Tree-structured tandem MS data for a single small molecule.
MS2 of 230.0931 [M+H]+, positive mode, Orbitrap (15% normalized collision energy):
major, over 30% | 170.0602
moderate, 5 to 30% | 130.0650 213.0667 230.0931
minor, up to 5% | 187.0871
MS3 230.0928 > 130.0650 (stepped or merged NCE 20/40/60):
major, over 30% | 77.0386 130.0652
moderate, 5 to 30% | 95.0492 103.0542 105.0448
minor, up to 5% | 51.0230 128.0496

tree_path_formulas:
C12H12N3O2+ -(C3H4N2O2)-> C9H8N+
Candidate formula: C12H11N3O2
Resolved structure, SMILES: NC1=NC(=O)C(Cc2c[nH]c3ccccc23)O1
Proposed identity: (5R)-2-imino-5-(1H-indol-3-ylmethyl)-5H-1,3-oxazol-4-ol
